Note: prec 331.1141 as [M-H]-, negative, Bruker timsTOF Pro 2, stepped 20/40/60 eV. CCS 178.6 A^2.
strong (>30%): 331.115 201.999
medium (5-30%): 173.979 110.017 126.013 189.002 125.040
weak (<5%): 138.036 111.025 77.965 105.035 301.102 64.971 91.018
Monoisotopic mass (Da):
332.1206
What's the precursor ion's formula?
C14H20FN2O4S-
Deduce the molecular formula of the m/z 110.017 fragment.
C6H3FO-
Which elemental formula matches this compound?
C14H21FN2O4S
Any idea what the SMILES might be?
O(C)c1ccc(S(=O)(=O)NCC(C)N2CCOCC2)cc1F
Proposed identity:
3-fluoro-4-methoxy-N-[2-(morpholin-4-yl)propyl]benzene-1-sulfonamide
